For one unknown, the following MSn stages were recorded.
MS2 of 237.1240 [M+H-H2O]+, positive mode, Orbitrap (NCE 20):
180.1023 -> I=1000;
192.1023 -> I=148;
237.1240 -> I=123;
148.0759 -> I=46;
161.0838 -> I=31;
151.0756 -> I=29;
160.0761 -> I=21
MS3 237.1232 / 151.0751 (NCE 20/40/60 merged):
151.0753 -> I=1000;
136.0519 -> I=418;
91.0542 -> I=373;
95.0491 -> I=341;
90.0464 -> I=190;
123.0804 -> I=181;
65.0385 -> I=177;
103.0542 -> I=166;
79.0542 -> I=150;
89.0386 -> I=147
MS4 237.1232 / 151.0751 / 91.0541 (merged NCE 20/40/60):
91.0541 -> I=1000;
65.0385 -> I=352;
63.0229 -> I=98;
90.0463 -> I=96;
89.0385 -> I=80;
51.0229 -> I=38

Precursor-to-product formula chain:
C12H17N2O3+, minus C3H6N2O gives C9H11O2+, minus C2H4O2 gives C7H7+
formula: C12H18N2O4
smiles: COc1ccc(OC)c(C(O)CNC(=O)CN)c1
name: midodrine
